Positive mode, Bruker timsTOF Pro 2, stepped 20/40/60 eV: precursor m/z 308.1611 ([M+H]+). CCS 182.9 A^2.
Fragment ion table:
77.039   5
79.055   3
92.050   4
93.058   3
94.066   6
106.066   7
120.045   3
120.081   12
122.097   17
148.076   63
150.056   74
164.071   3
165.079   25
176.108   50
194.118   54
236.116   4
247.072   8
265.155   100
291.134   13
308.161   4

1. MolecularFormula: C15H21N3O4
2. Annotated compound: 1-(carbamoylamino)-1-oxopropan-2-yl 4-(diethylamino)benzoate
3. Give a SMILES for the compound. CCN(CC)c1ccc(C(=O)OC(C)C(=O)NC(N)=O)cc1
